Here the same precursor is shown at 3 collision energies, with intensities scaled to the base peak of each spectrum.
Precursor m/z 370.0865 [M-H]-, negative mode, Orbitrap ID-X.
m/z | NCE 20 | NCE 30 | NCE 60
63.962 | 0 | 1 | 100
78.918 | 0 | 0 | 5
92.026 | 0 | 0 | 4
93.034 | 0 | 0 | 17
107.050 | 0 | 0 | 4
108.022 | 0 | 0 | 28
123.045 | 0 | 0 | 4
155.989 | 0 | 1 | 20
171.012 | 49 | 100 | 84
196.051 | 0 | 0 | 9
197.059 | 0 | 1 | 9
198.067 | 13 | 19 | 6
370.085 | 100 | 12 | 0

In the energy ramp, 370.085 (C18H16N3O4S-) starts as the base peak and 63.962 (O2S-) ends as it.
- What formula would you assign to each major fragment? 198.067 C11H8N3O-; 171.012 C7H7O3S-; 155.989 C6H4O3S-; 93.034 C6H5O-; 63.962 O2S-
- Identify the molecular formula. C18H17N3O4S
- What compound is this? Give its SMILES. COc1ccc(S(=O)(=O)Nc2cccnc2Nc2ccc(O)cc2)cc1
